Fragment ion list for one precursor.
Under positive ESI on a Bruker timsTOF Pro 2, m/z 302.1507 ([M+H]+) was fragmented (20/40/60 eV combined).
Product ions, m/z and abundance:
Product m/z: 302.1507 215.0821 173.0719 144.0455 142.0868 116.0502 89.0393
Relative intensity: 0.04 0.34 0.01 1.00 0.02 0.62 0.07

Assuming [M+H]+, subtracting the adduct gives 302.1507 - 1.0073 = 301.1434 Da for the neutral.
Of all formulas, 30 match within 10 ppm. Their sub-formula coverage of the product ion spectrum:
C9H25ClN5O2P -0.1 ppm, 65%
C16H19N3O3 +2.6 ppm, 100%
C9H16FN9O2 +7.7 ppm, 52%
Best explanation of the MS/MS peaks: C16H19N3O3 (+2.6 ppm, RDBE 9).
Diagnostic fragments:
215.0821 C12H11N2O2+, loss of morpholine (C4H9NO)
144.0455 C9H6NO+, loss of C7H14N2O2
116.0502 C8H6N+, loss of C8H14N2O3
Explained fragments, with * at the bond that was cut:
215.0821 *C(=O)CCNC(=O)c1cccc2[nH]ccc12
144.0455 *C(=O)c1cccc2[nH]ccc12
116.0502 *c1cccc2[nH]ccc12
Result: N-[3-(morpholin-4-yl)-3-oxopropyl]-1H-indole-4-carboxamide | C16H19N3O3 | O1CCN(C(=O)CCNC(=O)c2cccc3[nH]ccc23)CC1
Similar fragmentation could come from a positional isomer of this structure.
